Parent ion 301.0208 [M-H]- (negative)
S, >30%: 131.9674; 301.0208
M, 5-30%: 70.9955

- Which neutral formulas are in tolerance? C15H11ClN2OS (0.0 ppm), C8H11FO11 (-1.5 ppm), C7H6F4N4O5 (+2.1 ppm), C12H6N4O6 (-2.2 ppm), C10H11ClF4N2S (+4.4 ppm); 30 CHNOPSFCl formulas within 5 ppm
- Which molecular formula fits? C15H11ClN2OS
- Identify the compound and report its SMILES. Cc1nc(Cl)sc1C(=O)Nc1ccc2ccccc2c1
- Instrument: Orbitrap ID-X
- Collision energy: NCE 20/30/60 merged
